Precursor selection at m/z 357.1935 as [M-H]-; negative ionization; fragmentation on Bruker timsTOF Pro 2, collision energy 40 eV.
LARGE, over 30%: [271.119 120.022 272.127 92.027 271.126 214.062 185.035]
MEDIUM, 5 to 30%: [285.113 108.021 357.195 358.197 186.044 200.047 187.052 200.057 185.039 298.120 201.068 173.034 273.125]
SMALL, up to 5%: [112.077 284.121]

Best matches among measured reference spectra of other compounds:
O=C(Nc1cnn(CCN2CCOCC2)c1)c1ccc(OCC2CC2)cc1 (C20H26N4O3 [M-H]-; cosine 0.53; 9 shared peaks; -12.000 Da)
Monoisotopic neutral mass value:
358.2005
Formula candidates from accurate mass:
C19H26N4O3 (+0.8 ppm), C11H31ClN8OS (-6.2 ppm), C19H31FO3S (+8.3 ppm); 45 CHNOPSFCl formulas within 10 ppm
Molecular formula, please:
C19H26N4O3
Formula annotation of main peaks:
271.119 C14H15N4O2-; 120.022 C5H2N3O-; 92.027 C4H2N3-
Unsaturation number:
9
What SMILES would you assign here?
CN(C)CCn1cc(NC(=O)c2ccc(OCC3CCCO3)cc2)cn1
